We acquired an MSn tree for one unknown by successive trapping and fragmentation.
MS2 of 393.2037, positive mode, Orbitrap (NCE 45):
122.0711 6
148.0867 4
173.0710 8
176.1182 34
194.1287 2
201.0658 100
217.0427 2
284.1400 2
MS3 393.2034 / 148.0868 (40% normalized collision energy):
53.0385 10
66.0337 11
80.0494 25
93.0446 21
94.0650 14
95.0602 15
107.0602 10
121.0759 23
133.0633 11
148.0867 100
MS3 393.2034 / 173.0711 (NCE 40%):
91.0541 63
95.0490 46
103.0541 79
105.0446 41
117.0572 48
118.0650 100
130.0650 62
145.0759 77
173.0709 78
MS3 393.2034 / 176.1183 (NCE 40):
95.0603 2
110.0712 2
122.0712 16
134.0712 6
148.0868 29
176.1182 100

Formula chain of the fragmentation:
C21H25N6O2+, minus C13H15N3O2 gives C8H10N3+
C21H25N6O2+, minus C11H16N4O gives C10H9N2O+
C21H25N6O2+, minus C11H11N3O2 gives C10H14N3+
1. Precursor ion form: [M+H]+
2. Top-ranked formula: C21H24N6O2
3. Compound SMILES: Cc1ccc(N2CCCC(NC(=O)c3ccc(-n4c(C)c[nH]c4=O)cc3)C2)nn1
